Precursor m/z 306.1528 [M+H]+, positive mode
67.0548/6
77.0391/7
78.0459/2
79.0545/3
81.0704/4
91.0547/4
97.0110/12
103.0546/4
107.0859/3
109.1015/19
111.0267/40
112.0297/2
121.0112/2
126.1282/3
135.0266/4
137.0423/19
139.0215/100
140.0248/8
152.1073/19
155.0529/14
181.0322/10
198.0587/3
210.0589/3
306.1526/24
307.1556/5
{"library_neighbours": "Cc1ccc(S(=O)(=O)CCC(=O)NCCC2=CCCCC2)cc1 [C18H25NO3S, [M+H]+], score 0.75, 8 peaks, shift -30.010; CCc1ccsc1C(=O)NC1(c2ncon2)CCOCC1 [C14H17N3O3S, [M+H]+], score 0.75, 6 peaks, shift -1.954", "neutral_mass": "305.1449", "formula": "C17H23NO2S", "rdbe": "7", "groups": "amide, thiophene", "smiles": "O=C(CC1OCCc2ccsc21)NCC1CCCC2CC12", "instrument": "Bruker timsTOF Pro 2", "collision_energy": "20/40/60 eV combined", "ccs": "171.3"}
